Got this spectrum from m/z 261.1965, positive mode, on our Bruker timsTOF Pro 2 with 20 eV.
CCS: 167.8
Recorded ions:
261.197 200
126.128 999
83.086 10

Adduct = [M+H]+
Neutral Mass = 260.1889
Formula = C16H24N2O
Fragments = 126.128 C8H16N+
Smiles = CN(CCC(=O)Nc1ccccc1)C1CCCCC1
